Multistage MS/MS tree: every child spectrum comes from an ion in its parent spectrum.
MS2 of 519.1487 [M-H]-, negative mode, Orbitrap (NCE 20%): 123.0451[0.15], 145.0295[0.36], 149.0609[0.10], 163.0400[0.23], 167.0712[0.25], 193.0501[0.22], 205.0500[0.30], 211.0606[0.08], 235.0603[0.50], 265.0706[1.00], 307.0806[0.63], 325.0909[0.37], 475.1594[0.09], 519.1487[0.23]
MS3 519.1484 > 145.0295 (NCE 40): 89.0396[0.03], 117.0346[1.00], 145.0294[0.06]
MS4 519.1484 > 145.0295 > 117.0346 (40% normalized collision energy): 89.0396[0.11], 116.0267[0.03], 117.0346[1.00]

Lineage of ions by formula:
C25H27O12- -(C16H22O10)-> C9H5O2- -(CO)-> C8H5O-
- Molecular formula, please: C25H28O12
- Structure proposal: OC1C(O)C(COC(=O)C=Cc2ccc(O)cc2)OC(OC2OC=C(C(=O)O)C3CC(O)C(=C)C23)C1O
